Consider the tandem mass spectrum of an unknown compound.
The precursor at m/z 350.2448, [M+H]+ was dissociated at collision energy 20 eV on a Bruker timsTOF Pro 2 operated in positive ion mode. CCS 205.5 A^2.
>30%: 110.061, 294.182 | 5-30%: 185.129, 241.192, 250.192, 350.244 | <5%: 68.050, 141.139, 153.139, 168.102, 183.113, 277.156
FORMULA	C19H31N3O3
SMILES	C1CC2(CCC1NCc1c(C)noc1C)CN(C(=O)OC(C)(C)C)C2
